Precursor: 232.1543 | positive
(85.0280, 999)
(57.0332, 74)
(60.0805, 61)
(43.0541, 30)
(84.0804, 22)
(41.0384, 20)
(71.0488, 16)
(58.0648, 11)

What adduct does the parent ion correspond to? [M]+
Proposed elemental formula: C11H22NO4+
Write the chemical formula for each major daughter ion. 85.0280 C4H5O2+, 60.0805 C3H10N+, 57.0332 C3H5O+
Diagnostic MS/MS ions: 85.0280 = acylcarnitine marker; 60.0805 = protonated trimethylamine
So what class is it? Lipids and lipid-like molecules > Fatty Acyls > Fatty acid esters
Structural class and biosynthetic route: Fatty acids; Fatty esters
Title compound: O-Butanoylcarnitine
Translate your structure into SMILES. CCCC(=O)OC(CC(=O)O)C[N+](C)(C)C
Occurrence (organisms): Homo sapiens, Caenorhabditis elegans
MS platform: Orbitrap ID-X
CE: NCE 60
